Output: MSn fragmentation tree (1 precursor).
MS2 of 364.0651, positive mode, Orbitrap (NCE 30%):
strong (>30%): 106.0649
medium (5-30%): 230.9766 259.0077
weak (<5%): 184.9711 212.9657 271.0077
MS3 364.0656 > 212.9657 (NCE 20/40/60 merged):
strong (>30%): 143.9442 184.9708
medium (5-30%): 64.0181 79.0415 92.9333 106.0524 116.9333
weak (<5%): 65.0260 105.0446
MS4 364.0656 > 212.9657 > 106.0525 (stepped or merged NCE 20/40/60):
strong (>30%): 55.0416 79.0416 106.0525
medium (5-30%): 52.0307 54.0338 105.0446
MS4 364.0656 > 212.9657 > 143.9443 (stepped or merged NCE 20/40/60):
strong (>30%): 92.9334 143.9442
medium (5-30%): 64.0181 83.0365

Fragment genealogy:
C16H19BrN3O2+ -(C9H13NO)-> C7H6BrN2O+
What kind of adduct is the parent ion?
[M+H]+
Which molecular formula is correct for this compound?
C16H18BrN3O2
Structure, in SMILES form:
CCOC(=O)c1nc(N(C)CCc2ccccn2)ccc1Br
Identify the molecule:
ethyl 3-bromo-6-{methyl[2-(pyridin-2-yl)ethyl]amino}pyridine-2-carboxylate
